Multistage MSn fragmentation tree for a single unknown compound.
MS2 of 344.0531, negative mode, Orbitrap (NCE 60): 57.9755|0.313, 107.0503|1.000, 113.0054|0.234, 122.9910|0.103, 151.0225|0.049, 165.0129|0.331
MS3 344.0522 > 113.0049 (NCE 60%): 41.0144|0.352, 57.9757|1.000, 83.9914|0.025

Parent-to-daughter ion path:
C16H14N3O2S2- -(C13H11O2S)-> C3H3N3S-
Adduct: [M-H]-
Formula: C16H15N3O2S2
Smiles: Cc1ccc(OCc2nnc(NC(=O)Cc3cccs3)s2)cc1
